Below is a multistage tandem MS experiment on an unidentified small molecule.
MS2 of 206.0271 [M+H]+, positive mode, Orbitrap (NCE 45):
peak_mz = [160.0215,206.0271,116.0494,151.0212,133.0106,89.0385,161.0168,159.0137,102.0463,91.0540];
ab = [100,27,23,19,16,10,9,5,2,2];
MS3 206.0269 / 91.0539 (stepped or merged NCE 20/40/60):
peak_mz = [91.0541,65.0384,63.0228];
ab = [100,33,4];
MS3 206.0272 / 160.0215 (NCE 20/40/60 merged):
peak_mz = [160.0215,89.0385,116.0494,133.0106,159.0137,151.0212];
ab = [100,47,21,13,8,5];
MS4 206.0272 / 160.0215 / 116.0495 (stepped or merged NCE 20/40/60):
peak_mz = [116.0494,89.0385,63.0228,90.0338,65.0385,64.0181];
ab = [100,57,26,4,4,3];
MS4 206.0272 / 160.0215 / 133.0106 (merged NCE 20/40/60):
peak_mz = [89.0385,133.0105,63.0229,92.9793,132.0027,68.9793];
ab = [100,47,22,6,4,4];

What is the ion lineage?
C10H8NO2S+, minus CH2O2 gives C9H6NS+, minus CS gives C8H6N+
C10H8NO2S+, minus CH2O2 gives C9H6NS+, minus CHN gives C8H5S+
formula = C10H7NO2S
smiles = O=C(O)c1nc(-c2ccccc2)cs1
name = 4-PHENYLTHIAZOLE-2-CARBOXYLIC ACID
